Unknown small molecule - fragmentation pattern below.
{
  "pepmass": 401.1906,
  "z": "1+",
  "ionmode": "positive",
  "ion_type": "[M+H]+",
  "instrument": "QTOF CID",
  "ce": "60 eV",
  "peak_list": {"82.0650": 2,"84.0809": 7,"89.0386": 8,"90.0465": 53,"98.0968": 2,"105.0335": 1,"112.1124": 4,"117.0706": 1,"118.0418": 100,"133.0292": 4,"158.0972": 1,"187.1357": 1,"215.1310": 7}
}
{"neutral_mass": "400.1821", "precursor_ion": "C22H29N2O3S+", "fragments": "215.1310 C14H17NO+, 118.0418 C8H6O+, 112.1124 C7H14N+, 90.0465 C7H6+, 89.0386 C7H5+, 84.0809 C5H10N+", "formula": "C22H28N2O3S", "rdbe": "10", "smiles": "CN(CC1(N(C)C)CCC1)C(=O)c1ccc(CS(=O)(=O)c2ccccc2)cc1"}
